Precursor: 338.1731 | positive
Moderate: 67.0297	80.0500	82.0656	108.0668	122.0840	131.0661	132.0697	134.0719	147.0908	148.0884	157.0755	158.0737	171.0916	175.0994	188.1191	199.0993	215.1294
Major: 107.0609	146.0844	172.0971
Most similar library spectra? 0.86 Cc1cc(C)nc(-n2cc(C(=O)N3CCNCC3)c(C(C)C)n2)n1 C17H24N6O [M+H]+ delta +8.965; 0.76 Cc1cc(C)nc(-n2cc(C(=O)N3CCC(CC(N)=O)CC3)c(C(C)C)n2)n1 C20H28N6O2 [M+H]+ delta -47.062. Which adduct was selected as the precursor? [M+H]+. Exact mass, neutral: 337.1651. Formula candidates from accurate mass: C17H19N7O (+2.1 ppm), C13H25ClFN5O2 (-6.7 ppm), C11H23F4N3O4 (+9.9 ppm); 38 CHNOPSFCl formulas within 10 ppm. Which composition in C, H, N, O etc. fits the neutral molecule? C17H19N7O. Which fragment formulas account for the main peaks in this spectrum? 215.1294 C12H15N4+, 199.0993 C11H11N4+, 175.0994 C9H11N4+, 134.0719 C7H8N3+, 107.0609 C6H7N2+. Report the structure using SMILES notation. Cc1cc(C)nc(-n2cc(C(=O)Nc3ccnnc3)c(C(C)C)n2)n1. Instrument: Bruker timsTOF Pro 2. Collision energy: 60 eV. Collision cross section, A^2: 194.2.
